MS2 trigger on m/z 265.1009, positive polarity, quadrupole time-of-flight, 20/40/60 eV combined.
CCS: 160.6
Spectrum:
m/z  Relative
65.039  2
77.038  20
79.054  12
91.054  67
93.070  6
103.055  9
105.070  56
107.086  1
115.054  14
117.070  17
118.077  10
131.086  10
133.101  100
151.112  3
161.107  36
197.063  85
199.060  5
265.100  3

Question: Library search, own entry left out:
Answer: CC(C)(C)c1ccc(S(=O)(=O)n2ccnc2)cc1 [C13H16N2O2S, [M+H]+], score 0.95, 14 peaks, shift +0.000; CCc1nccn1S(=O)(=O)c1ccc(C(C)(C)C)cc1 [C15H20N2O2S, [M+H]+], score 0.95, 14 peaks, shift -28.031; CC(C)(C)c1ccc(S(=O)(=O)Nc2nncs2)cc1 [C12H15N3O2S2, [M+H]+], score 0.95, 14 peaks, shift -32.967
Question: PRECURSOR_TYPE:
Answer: [M+H]+
Question: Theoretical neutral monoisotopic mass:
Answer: 264.0932
Question: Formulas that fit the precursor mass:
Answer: C11H10F2N6 (+0.5 ppm), C13H16N2O2S (+1.4 ppm), C10H17FN2O3S (-2.9 ppm), C12H21ClO2S (-5.5 ppm); 24 CHNOPSFCl formulas within 10 ppm
Question: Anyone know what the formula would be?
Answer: C13H16N2O2S
Question: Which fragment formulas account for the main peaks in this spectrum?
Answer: 197.063 C10H13O2S+; 133.101 C10H13+; 117.070 C9H9+; 115.054 C9H7+; 77.038 C6H5+
Question: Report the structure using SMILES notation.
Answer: CC(C)(C)c1ccc(S(=O)(=O)n2cccn2)cc1
